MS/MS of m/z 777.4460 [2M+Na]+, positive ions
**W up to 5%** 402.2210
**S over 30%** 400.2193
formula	C18H30F3N3O2
instrument	Bruker timsTOF Pro 2
collision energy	20 eV
ccs	260.3
